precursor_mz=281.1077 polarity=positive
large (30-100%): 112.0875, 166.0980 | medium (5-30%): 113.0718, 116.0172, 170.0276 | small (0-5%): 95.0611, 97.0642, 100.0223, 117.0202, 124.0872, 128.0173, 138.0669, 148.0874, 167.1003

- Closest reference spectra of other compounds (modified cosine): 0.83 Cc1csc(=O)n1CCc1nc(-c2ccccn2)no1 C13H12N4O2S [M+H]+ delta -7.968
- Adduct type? [M+H]+
- Which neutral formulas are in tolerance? C20H12N2 (+1.3 ppm), C10H10F2N8 (+2.8 ppm), C12H16N4O2S (+3.7 ppm), C11H20O6S (+8.4 ppm); 31 CHNOPSFCl formulas within 10 ppm
- What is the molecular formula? C12H16N4O2S
- PRECURSOR_FORMULA: C12H17N4O2S+
- Translate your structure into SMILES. Cc1cc(NC(=O)CCn2c(C)csc2=O)n(C)n1
- MS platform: Bruker timsTOF Pro 2
- Which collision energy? 40 eV
- CCS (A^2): 162.0
